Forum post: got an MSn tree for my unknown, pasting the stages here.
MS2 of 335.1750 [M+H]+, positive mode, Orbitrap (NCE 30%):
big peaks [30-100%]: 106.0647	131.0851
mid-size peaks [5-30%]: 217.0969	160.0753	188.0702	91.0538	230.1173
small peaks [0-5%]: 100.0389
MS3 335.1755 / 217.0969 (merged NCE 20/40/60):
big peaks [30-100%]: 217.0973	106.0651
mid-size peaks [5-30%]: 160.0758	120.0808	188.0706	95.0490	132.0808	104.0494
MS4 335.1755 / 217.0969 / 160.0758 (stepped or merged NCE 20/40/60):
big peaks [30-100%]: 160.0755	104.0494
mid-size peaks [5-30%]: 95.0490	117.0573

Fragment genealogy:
C21H23N2O2+, minus C9H10 gives C12H13N2O2+, minus C2H3NO gives C10H10NO+
formula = C21H22N2O2
smiles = O=C(NCC1CC1c1ccccc1)C1CC(=O)N(c2ccccc2)C1
